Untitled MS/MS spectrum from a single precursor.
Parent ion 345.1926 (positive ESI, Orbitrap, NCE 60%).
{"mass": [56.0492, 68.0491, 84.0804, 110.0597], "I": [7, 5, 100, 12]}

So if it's [M+H]+, the molecule itself is 345.1926 - 1.0073 = 344.1853 Da.
The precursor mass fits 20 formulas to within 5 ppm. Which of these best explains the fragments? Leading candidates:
C11H24N10OS -0.6 ppm, 100%
C18H24N4O3 +1.4 ppm, 100%
C15H25FN4O4 -1.9 ppm, 100%
C16H29N2O4P -3.4 ppm, 100%
C13H25ClN8O +3.9 ppm, 100%
Parsimony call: C18H24N4O3 (+1.4 ppm, RDBE 9) beats C11H24N10OS, which covers the fragments equally but needs more heteroatom kinds.
Assigned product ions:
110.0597 C6H8NO+, loss of C12H17N3O2
84.0804 C5H10N+, loss of C13H15N3O3; tetrahydropyridinium (piperidine type)
68.0491 C4H6N+, loss of C14H19N3O3
56.0492 C3H6N+, loss of C15H19N3O3
Assign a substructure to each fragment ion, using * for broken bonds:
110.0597 *Cc1c(C)noc1C
84.0804 *C1CCCN(*)C1
We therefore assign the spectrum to Cc1ccc(OC2CCCN(C(=O)CCc3c(C)noc3C)C2)nn1, a compound of formula C18H24N4O3.
